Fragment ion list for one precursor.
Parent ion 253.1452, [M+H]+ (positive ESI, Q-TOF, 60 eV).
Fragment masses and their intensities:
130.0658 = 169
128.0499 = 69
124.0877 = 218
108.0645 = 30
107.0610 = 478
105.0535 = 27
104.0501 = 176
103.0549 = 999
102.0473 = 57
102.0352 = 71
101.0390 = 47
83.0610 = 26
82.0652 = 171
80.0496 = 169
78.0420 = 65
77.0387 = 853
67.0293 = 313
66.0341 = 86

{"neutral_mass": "252.1375", "precursor_ion": "C15H17N4+", "fragments": "107.0610 C6H7N2+, 103.0549 C8H7+, 77.0387 C6H5+", "diagnostic_ions": "77.0387 = phenyl", "formula": "C15H16N4", "rdbe": "10", "groups": "aniline nitrogen, nitrile, benzene ring, pyrimidine", "smiles": "Cc1cc(C)nc(NC(C)c2ccc(C#N)cc2)n1", "name": "4-{1-[(4,6-dimethylpyrimidin-2-yl)amino]ethyl}benzonitrile"}
